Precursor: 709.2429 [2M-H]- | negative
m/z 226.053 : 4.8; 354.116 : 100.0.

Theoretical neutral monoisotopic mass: 355.1242. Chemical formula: C20H21NO3S. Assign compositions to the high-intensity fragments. 354.116 C20H20NO3S-, 226.053 C10H12NO3S-. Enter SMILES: CC(C)S(=O)(=O)c1ccc(C(=O)NC2C3Cc4ccccc4C32)cc1. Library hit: rac-N-[(1R,1aS,6aS)-1H,1aH,6H,6aH-cyclopropa[a]inden-1-yl]-4-(propane-2-sulfonyl)benzamide. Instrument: Bruker timsTOF Pro 2. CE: 20 eV. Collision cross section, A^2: 266.7.
